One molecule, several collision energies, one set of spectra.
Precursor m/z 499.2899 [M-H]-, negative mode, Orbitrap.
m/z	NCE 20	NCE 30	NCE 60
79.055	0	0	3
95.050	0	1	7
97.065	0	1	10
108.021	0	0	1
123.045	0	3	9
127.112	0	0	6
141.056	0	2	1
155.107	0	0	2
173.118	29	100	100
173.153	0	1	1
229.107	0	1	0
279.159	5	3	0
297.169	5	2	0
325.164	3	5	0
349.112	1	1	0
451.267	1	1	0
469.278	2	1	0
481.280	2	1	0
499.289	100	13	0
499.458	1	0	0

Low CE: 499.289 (C26H43O9-) most intense. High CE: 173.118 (C9H17O3-) most intense.
Question: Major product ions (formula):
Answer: 173.118 C9H17O3-; 97.065 C6H9O-
Question: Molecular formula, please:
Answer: C26H44O9
Question: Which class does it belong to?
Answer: Fatty acids and conjugates
Question: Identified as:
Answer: Mupirocin
Question: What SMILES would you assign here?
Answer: CC(=CC(=O)OCCCCCCCCC(=O)O)CC1OCC(CC2OC2C(C)C(C)O)C(O)C1O
